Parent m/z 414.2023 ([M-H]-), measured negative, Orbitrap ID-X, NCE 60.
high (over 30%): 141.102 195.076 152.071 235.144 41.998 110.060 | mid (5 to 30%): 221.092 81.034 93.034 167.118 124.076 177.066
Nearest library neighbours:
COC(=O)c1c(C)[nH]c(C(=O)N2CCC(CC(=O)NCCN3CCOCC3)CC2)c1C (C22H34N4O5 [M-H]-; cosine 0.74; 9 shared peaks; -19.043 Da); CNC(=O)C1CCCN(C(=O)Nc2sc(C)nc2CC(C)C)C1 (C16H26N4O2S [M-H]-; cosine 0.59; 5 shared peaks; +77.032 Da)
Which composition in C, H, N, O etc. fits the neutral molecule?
C22H29N3O5
What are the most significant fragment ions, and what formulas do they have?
195.076 C9H11N2O3-, 152.071 C8H10NO2-, 141.102 C7H13N2O-
Structure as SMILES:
COC(=O)c1c(C)[nH]c(C(=O)N2CCC(CC(=O)NCc3ccc(C)o3)CC2)c1C
